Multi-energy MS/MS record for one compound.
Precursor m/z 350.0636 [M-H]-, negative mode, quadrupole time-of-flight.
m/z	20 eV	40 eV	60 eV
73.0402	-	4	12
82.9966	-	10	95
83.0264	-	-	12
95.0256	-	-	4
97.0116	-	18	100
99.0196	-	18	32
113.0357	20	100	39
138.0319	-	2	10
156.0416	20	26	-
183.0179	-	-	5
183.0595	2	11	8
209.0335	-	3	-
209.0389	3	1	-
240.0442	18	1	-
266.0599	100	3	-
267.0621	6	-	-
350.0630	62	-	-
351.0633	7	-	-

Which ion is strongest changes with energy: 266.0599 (C11H12N3O3S-) at the low end, 97.0116 (C5H5S-) at the high end.
formula: C15H17N3O3S2
smiles: O=C(CNC(=O)CNC(=O)c1cccs1)NCCc1cccs1
name: N-[2-(thiophen-2-yl)ethyl]-2-{2-[(thiophen-2-yl)formamido]acetamido}acetamide
